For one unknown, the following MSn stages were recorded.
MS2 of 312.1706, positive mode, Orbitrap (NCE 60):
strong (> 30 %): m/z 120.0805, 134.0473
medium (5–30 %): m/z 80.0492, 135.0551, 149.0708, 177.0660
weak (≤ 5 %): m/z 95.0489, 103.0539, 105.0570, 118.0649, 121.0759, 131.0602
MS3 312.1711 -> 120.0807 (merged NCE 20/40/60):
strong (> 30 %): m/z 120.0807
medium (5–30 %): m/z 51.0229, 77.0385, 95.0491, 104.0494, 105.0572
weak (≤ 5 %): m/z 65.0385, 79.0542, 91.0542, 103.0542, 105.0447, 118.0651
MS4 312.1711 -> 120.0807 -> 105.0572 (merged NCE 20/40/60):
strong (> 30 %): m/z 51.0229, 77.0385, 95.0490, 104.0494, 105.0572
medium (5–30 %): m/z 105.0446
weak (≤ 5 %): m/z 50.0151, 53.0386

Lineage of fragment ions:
C18H22N3O2+ -(C10H12N2O2)-> C8H10N+ -(CH3)-> C7H7N+
ADDUCT: [M+H]+
FORMULA: C18H21N3O2
SMILES: CN(CCCNc1cccc2c1NC(=O)CO2)c1ccccc1
